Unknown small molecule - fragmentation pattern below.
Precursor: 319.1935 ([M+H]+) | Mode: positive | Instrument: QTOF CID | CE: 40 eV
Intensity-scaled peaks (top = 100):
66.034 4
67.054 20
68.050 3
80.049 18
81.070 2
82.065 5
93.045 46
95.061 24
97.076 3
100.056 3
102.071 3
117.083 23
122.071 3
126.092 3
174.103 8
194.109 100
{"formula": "C17H23FN4O", "groups": "amide, tertiary amine, pyrrolidine, pyrimidine", "smiles": "C1=CCCC1CC(=O)NCC1CC(F)CN1Cc1cncnc1", "name": "2-(cyclopent-2-en-1-yl)-N-{[(2S,4S)-4-fluoro-1-[(pyrimidin-5-yl)methyl]pyrrolidin-2-yl]methyl}acetamide"}
